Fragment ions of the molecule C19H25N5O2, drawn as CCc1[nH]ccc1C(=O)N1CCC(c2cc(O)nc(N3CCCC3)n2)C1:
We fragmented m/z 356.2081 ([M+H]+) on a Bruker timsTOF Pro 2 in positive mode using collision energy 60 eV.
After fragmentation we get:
M/Z, abundance
77.039, 2
79.042, 9
93.058, 3
94.066, 25
97.077, 6
107.037, 16
110.061, 14
122.061, 100
192.114, 5
204.114, 14
206.130, 25
235.156, 2
Ion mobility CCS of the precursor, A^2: 183.4
